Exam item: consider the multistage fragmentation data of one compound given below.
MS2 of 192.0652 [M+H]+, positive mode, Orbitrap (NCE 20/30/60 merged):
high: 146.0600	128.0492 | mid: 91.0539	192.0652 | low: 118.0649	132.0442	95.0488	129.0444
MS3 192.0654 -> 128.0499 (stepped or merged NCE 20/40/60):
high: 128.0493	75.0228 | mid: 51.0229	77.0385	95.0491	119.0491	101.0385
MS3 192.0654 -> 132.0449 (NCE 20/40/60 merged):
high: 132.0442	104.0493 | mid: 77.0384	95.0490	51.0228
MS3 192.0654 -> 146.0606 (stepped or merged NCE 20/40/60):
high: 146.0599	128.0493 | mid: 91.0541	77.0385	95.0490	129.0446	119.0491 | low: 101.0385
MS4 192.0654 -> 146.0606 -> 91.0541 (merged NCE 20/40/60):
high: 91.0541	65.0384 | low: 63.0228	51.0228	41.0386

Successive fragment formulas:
C10H10NO3+ -(CH4O3)-> C9H6N+
C10H10NO3+ -(C2H4O2)-> C8H6NO+
C10H10NO3+ -(CH2O2)-> C9H8NO+ -(C2HNO)-> C7H7+
Question: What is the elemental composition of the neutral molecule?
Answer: C10H9NO3
Question: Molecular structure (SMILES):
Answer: O=C1CC(C(=O)O)c2ccccc2N1
Question: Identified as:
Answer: 2-oxo-1,2,3,4-tetrahydroquinoline-4-carboxylic acid
